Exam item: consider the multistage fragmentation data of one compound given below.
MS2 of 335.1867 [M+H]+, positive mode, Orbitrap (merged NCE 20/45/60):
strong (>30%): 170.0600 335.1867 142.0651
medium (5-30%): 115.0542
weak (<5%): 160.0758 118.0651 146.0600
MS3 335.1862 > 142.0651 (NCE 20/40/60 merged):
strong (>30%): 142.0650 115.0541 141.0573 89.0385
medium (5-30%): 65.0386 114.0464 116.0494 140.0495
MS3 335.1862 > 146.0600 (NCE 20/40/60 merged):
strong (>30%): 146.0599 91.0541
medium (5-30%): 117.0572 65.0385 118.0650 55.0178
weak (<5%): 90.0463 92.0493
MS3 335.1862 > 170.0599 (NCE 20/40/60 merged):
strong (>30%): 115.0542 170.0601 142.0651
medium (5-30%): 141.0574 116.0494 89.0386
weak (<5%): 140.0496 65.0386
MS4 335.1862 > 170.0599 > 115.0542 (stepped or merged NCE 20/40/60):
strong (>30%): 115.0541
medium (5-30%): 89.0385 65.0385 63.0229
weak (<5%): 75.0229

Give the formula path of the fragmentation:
C20H23N4O+ -(C10H15N3O)-> C10H8N+
C20H23N4O+ -(C11H15N3)-> C9H8NO+
C20H23N4O+ -(C9H15N3)-> C11H8NO+ -(C2HNO)-> C9H7+
Molecular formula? C20H22N4O
Can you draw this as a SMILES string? Cn1cncc1C1CCN(C(=O)c2ccc(-n3cccc3)cc2)CC1
